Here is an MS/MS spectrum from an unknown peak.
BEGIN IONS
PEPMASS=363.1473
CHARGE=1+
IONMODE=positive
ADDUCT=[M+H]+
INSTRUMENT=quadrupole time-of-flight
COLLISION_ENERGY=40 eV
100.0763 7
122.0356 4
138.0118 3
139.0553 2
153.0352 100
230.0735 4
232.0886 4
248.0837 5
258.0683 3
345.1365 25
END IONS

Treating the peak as [M+H]+ leaves a neutral of 363.1473 - 1.0073 = 362.1400 Da.
Mass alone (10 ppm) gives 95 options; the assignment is C17H19FN4O4, error +2.7 ppm, RDBE 10.
What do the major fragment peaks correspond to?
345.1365 C17H18FN4O3+, loss of water (H2O)
248.0837 C12H11FN3O2+, loss of C5H9NO2
232.0886 C12H11FN3O+, loss of C5H9NO3
230.0735 C12H9FN3O+, loss of C5H11NO3
153.0352 C8H6FO2+, loss of C9H14N4O2
100.0763 C5H10NO+, loss of C12H10FN3O3; methylene-morpholinium
Formula C17H19FN4O4 - structure C(=O)(Cn1ccc(NC(=O)c2c(F)cccc2OC)n1)N1CCOCC1.
